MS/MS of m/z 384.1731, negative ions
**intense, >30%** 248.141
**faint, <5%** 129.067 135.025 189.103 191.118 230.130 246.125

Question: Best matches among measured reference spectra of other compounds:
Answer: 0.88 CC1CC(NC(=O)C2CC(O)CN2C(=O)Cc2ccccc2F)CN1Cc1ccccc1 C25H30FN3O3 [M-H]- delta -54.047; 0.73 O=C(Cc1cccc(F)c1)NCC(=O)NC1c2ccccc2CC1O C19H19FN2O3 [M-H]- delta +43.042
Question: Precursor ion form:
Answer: [M-H]-
Question: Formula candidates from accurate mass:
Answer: C21H24FN3O3 (+0.5 ppm), C9H24F5N9S (+2.1 ppm), C18H25F2N3O4 (-2.4 ppm); 37 CHNOPSFCl formulas within 5 ppm
Question: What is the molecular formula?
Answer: C21H24FN3O3
Question: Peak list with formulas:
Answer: 248.141 C13H18N3O2-, 189.103 C11H13N2O-, 129.067 C5H9N2O2-
Question: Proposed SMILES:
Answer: C(NC(=O)C1CC(O)CN1C(=O)Cc1ccccc1F)c1ccncc1CC
Question: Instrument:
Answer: Orbitrap ID-X
Question: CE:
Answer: NCE 30
